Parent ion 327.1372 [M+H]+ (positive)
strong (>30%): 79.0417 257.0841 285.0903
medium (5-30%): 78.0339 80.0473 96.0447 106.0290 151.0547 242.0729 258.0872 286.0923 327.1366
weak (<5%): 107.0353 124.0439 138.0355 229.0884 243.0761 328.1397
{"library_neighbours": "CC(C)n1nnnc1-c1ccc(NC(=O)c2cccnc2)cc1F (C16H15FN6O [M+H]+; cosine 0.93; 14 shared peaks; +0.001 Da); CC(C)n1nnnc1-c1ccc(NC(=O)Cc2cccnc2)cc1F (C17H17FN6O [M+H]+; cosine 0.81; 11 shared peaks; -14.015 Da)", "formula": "C16H15FN6O", "neutral_losses": "C3H6 (propene) to 285.0903", "name": "N-{3-fluoro-4-[1-(propan-2-yl)-1H-1,2,3,4-tetrazol-5-yl]phenyl}pyridine-4-carboxamide", "smiles": "CC(C)n1nnnc1-c1ccc(NC(=O)c2ccncc2)cc1F", "instrument": "Bruker timsTOF Pro 2", "collision_energy": "20/40/60 eV combined", "ccs": "181.8"}
